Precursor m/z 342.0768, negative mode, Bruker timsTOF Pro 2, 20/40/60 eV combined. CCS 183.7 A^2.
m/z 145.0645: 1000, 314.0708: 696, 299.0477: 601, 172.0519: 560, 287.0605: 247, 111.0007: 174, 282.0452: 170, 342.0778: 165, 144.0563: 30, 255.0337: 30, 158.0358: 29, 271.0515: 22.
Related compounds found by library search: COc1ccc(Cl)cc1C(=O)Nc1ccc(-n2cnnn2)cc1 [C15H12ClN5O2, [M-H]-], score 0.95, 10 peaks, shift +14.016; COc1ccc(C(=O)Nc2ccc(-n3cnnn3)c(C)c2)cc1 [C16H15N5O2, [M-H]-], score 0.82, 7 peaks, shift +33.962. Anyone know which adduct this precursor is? [M-H]-. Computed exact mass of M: 343.0836. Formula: C16H14ClN5O2. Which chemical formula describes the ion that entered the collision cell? C16H13ClN5O2-. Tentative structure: COc1ccc(Cl)cc1C(=O)Nc1ccc(-n2cnnn2)c(C)c1.
